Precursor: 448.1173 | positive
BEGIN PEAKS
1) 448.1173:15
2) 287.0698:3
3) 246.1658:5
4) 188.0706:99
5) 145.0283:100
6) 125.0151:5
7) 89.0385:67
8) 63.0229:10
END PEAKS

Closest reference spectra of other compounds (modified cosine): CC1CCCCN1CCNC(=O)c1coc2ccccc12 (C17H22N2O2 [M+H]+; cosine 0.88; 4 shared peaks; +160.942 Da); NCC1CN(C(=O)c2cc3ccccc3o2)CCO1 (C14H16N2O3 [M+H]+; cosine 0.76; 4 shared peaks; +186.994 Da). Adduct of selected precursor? [M+H]+. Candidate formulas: C23H18ClN5O3 (+0.5 ppm), C19H19FN5O5P (-1.7 ppm), C21H14FN7O4 (+2.0 ppm), C23H20F3NO3S (-3.5 ppm), C16H23ClFN7OS2 (+5.0 ppm); 138 CHNOPSFCl formulas within 5 ppm. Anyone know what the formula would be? C23H18ClN5O3. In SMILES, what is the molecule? o1c(C(=O)NCCn2ncc3c(=O)n(Cc4cccc(Cl)c4)cnc32)cc2ccccc12. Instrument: Orbitrap ID-X, MSn scans merged into one pseudo-MS2. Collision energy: NCE 20/30/40/60 merged.
